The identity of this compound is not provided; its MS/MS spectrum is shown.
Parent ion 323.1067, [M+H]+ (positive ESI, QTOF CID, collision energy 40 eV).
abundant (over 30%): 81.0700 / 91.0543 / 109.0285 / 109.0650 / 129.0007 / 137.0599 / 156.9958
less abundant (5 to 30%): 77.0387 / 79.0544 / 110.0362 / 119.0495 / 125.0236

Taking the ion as [M+H]+, the neutral mass is 323.1067 - 1.0073 = 322.0994 Da.
Elemental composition C15H18N2O4S (+2.2 ppm, RDBE 8), picked from 71 formulas within 10 ppm.
Sub-formulas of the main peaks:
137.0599 C8H9O2+, loss of C7H10N2O2S
119.0495 C8H7O+, loss of C7H12N2O3S
109.0650 C7H9O+, loss of C8H10N2O3S
91.0543 C7H7+, loss of C8H12N2O4S
77.0387 C6H5+, loss of C9H14N2O4S; phenyl
Answer: C15H18N2O4S, c1(NS(=O)(=O)c2cc(OCC)ccc2OCC)ccccn1
